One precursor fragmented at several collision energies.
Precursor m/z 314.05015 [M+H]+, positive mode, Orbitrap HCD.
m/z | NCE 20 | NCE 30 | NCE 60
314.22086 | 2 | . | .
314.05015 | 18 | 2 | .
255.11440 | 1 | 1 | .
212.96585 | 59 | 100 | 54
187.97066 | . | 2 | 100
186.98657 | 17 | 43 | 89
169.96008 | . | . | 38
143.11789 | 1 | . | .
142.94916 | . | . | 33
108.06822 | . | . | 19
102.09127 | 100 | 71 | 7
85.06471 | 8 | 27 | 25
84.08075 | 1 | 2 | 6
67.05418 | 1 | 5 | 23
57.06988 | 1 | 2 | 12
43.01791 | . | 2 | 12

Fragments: 212.96585 C7H6BrN2O+; 186.98657 C6H8BrN2+; 169.96008 C6H5BrN+; 108.06822 C6H8N2+; 102.09127 C5H12NO+; 85.06471 C5H9O+; 67.05418 C5H7+; 57.06988 C4H9+
Formula: C12H16BrN3O2
Smiles: Cc1nc(NC(=O)NCC2CCCO2)ccc1Br
